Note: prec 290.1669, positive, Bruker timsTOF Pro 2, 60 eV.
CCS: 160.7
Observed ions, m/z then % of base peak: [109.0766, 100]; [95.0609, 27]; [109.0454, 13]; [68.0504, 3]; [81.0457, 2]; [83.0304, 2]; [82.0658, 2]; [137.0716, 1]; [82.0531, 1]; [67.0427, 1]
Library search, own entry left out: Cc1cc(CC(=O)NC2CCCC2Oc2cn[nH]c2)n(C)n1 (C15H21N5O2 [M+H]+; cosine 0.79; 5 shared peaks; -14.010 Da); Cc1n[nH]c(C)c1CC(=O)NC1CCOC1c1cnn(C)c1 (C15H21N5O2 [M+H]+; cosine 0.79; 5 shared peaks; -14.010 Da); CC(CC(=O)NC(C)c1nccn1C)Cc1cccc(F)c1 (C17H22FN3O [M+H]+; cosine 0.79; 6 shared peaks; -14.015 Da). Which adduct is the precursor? [M+H]+. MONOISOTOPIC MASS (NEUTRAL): 289.1590. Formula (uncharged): C16H20FN3O. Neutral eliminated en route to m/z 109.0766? C10H12FNO. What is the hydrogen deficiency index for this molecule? 8. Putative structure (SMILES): CC(CNC(=O)CCc1cncn1C)c1ccc(F)cc1.
